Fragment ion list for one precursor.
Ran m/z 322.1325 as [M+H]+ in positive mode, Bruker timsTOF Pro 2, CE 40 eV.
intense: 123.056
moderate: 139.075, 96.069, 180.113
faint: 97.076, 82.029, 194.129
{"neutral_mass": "321.1244", "precursor_ion": "C16H21ClN3O2+", "formula": "C16H20ClN3O2", "smiles": "n1(C)cc(C(=O)NCC(CC)Oc2ccccc2Cl)c(C)n1"}
